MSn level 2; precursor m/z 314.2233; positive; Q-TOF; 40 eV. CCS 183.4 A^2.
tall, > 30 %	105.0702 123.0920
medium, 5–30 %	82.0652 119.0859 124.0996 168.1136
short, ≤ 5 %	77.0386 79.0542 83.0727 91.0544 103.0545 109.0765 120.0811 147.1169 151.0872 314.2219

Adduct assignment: [M+H]+. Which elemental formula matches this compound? C19H27N3O. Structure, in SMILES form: Cc1ccccc1C(NC(=O)Cc1c(C)nn(C)c1C)C(C)C.
